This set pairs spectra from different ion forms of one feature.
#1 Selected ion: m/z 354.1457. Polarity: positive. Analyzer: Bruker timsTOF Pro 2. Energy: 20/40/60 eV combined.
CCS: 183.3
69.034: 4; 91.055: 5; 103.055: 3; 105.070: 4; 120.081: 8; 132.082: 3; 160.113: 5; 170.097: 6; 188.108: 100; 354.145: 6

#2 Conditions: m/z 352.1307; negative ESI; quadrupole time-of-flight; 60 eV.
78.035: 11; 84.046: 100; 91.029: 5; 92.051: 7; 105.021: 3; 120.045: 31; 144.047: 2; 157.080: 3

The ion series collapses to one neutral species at 353.1384 from 354.1457 as [M+H]+, 353.1380 from 352.1307 as [M-H]-.
Elemental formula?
C19H19N3O4
Annotated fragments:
from the [M+H]+ precursor, 188.108 C12H14NO+; 170.097 C12H12N+; 160.113 C11H14N+; 120.081 C8H10N+; 91.055 C7H7+
Tentative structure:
c1ccc(C(=O)O)nc1C(=O)NC(CN1CCCC1=O)c1ccccc1
